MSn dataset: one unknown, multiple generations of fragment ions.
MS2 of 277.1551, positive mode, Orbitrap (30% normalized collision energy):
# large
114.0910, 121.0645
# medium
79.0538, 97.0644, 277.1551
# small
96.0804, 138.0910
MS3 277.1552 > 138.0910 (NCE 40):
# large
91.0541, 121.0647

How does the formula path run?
C15H21N2O3+ -(C7H9NO2)-> C8H12NO+
1. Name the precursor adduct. [M+H]+
2. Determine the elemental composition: C15H20N2O3
3. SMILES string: COc1cccc(CNC(=O)NC2CC3CCC2O3)c1
